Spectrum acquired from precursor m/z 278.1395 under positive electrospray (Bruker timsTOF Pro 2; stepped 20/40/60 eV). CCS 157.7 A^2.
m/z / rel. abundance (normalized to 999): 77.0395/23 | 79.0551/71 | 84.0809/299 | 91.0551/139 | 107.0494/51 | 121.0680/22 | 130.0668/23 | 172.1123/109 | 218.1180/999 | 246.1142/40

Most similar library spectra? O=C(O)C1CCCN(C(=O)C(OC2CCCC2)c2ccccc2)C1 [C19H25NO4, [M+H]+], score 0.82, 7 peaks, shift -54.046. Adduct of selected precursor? [M+H]+. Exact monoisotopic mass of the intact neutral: 277.1314. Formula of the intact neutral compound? C15H19NO4. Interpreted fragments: 218.1180 C13H16NO2+; 172.1123 C12H14N+; 91.0551 C7H7+; 84.0809 C5H10N+; 79.0551 C6H7+. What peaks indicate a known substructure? 91.0551 = benzyl/tropylium; 84.0809 = tetrahydropyridinium (piperidine type); 77.0395 = phenyl. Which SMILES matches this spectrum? COC(C(=O)N1CCCCC1C(=O)O)c1ccccc1.
